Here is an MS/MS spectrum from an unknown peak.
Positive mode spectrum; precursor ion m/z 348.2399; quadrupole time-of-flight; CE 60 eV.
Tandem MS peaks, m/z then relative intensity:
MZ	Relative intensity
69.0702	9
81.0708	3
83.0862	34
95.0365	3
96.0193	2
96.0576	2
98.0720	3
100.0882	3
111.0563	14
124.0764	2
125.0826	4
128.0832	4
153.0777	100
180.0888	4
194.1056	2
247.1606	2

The [M+H]+ assignment implies a neutral mass of 348.2399 - 1.0073 = 347.2326 Da.
Considering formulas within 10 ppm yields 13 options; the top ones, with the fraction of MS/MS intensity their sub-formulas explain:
C18H29N5O2 +1.4 ppm, 99%
C15H30FN5O3 -1.9 ppm, 98%
C16H34N3O3P -3.3 ppm, 98%
C17H34ClN3O2 -3.8 ppm, 89%
Rather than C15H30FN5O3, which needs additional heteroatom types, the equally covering C18H29N5O2 is selected (+1.4 ppm, RDBE 7).
So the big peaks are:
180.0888 C7H10N5O+, loss of C11H20O
153.0777 C6H9N4O+, loss of C12H21NO
125.0826 C5H9N4+, loss of C13H21NO2
83.0862 C6H11+, loss of C12H19N5O2
81.0708 C6H9+, loss of C12H21N5O2
69.0702 C5H9+, loss of C13H21N5O2
The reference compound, CCC(CC1CCCC1)C(=O)N(C)Cc1nnc2n1CCN(C)C2=O, has the formula C18H29N5O2.
